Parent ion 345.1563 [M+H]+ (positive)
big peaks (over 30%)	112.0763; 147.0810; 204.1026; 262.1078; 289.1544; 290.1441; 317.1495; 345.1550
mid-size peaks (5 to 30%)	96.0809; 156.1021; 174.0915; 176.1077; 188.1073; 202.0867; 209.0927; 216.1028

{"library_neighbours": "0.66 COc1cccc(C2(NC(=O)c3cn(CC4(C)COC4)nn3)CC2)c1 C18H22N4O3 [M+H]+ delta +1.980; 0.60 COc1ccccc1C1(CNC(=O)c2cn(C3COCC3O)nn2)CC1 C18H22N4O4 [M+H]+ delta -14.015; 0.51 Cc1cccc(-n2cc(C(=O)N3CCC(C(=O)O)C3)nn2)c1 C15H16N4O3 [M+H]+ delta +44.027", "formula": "C17H20N4O4", "fragments": "174.0915 C11H12NO+, 147.0810 C10H11O+", "groups": "amide, alcohol, methoxy, benzene ring", "smiles": "COc1ccc(C2(NC(=O)c3cn(C4COCC4O)nn3)CC2)cc1", "instrument": "Bruker timsTOF Pro 2", "collision_energy": "20 eV", "ccs": "186.6"}
